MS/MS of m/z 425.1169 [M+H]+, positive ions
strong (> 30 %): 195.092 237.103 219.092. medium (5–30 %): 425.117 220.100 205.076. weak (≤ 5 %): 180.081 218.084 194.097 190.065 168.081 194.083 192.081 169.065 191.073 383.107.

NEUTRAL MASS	424.1093
CANDIDATE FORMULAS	C28H18F2S (-0.2 ppm), C30H16O3 (-0.8 ppm), C22H20N2O5S (+0.8 ppm), C27H17FO4 (-3.5 ppm), C18H14ClFN10 (+4.9 ppm); 126 CHNOPSFCl formulas within 5 ppm
FORMULA	C22H20N2O5S
FRAGMENTS	237.103 C15H13N2O+; 219.092 C15H11N2+; 205.076 C14H9N2+; 195.092 C13H11N2+; 180.081 C13H10N+
RDBE	14
SMILES	COc1ccc(S(=O)(=O)N(C(C)=O)c2ccccc2C=Cc2cc[n+]([O-])cc2)cc1
INSTRUMENT	Orbitrap ID-X, MSn scans merged into one pseudo-MS2
COLLISION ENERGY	stepped or merged NCE 15/20/40/60
